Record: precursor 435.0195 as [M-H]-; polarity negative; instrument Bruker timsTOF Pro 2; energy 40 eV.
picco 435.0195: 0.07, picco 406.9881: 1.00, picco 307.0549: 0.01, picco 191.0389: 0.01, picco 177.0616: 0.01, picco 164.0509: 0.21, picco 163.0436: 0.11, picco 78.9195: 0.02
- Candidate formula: C19H18BrFN2O2S
- Which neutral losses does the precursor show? C2H4 (ethylene) to 406.9881
- Substructure-indicative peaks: 78.9195 = bromide
- What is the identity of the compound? N-{[1-(5-bromothiophen-2-yl)cyclobutyl]methyl}-7-fluoro-2-oxo-1,2,3,4-tetrahydroquinoline-6-carboxamide
- Proposed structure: O=C1CCc2cc(C(=O)NCC3(c4ccc(Br)s4)CCC3)c(F)cc2N1
